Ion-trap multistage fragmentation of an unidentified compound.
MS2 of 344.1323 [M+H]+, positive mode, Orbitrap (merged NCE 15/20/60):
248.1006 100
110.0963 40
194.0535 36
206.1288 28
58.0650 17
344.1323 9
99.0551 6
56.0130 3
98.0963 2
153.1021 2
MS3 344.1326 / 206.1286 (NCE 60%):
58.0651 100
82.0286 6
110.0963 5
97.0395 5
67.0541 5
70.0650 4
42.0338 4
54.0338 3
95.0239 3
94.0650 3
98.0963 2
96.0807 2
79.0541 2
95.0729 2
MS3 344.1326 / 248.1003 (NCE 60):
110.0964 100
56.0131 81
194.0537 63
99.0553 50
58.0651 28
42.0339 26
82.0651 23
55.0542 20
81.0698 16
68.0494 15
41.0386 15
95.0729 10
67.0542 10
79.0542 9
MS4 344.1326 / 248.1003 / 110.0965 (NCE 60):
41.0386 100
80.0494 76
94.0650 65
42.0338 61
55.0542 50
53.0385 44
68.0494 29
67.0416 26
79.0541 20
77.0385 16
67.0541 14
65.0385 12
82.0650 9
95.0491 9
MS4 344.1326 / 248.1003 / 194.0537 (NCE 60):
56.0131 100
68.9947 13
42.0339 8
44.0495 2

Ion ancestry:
C14H17F3N5O2+, minus C3HF3N2O gives C11H16N3O+
C14H17F3N5O2+, minus C4H4N2O gives C10H13F3N3O+, minus C3HF3N2O gives C7H12N+
C14H17F3N5O2+, minus C4H4N2O gives C10H13F3N3O+, minus C4H6 gives C6H7F3N3O+
Top-ranked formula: C14H16F3N5O2. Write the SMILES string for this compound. FC(F)(F)c1nnc(CN2CCCC(COc3ncccn3)C2)o1.
